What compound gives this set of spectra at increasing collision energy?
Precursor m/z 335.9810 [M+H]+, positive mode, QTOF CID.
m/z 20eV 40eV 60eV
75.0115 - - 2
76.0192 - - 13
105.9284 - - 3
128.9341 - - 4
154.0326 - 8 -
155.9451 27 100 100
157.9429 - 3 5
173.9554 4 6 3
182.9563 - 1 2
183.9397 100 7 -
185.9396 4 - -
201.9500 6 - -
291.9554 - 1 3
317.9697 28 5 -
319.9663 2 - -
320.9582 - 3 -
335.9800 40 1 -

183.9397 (C6H3BrNO+) dominates at low energy and 155.9451 (C5H3BrN+) at high energy.
Fragments	317.9697 C13H9BrN3S+, 183.9397 C6H3BrNO+, 155.9451 C5H3BrN+, 76.0192 C5H2N+
Formula	C13H10BrN3OS
Smiles	CCc1cc(C#N)c(NC(=O)c2ccc(Br)cn2)s1
